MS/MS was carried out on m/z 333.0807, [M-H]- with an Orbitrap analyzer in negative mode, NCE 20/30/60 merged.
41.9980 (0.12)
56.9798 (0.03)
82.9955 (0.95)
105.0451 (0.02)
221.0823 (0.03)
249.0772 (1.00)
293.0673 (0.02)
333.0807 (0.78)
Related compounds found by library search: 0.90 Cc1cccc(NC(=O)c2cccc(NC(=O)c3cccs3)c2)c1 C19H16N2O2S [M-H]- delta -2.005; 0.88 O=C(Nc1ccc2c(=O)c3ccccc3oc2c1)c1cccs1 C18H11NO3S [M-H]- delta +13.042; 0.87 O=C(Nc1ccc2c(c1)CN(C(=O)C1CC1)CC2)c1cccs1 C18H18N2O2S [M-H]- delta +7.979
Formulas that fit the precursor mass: C15H20F2O2S2 (+2.1 ppm), C9H18Cl2F2N6O (-2.2 ppm), C18H14N4OS (-2.6 ppm), C18H11FN4O2 (+4.1 ppm); 44 CHNOPSFCl formulas within 5 ppm
Elemental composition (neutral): C18H14N4OS
Which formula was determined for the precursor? C18H13N4OS-
Which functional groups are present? amide; benzene ring; thiophene; imidazole; pyrimidine
What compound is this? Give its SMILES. Cc1c(-c2cccc(NC(=O)c3cccs3)c2)nc2ncccn12
